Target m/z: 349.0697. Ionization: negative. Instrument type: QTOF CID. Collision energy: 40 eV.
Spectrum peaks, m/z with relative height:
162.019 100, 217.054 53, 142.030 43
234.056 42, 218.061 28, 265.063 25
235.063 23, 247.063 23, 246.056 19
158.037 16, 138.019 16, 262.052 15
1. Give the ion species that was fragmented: [M-H]-
2. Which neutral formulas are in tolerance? C16H10N6O4 (+1.8 ppm), C15H14F4O5 (-2.2 ppm), C19H14F4S (+5.0 ppm), C18H19ClO3S (+7.5 ppm), C17H15FO7 (-9.2 ppm); 125 CHNOPSFCl formulas within 10 ppm
3. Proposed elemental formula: C16H10N6O4
4. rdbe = 15
5. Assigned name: 5-nitro-N-[3-(1H-1,2,3,4-tetrazol-5-yl)phenyl]-1-benzofuran-2-carboxamide
6. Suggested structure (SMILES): O=C(Nc1cccc(-c2nnn[nH]2)c1)c1cc2cc([N+](=O)[O-])ccc2o1
